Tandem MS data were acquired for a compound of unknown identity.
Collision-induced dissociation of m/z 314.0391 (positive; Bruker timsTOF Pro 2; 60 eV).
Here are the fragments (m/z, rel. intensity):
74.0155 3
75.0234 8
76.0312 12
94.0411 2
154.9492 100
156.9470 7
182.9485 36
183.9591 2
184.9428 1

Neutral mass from [M+H]+: 314.0391 - 1.0073 = 313.0318 Da.
Allowing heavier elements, C13H16BrNO3 fits at +1.5 ppm (RDBE 6).
Fragment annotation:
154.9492 C6H4Br+, loss of C7H13NO3
76.0312 C6H4+, loss of C7H13BrNO3
75.0234 C6H3+, loss of C7H14BrNO3
Fragment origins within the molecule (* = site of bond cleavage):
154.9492 *c1ccccc1Br
76.0312 *c1ccccc1*
75.0234 *c1ccccc1*
Result: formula C13H16BrNO3, SMILES COC1CN(C(=O)c2ccccc2Br)CC1OC
